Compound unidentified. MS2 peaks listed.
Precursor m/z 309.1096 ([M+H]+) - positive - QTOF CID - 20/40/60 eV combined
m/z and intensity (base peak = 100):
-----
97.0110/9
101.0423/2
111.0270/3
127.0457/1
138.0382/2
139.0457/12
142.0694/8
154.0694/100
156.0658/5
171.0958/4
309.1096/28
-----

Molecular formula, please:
C15H20N2OS2
Best-matching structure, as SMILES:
c1cc(CCC(=O)NCCc2nc(CC)c(C)s2)cs1
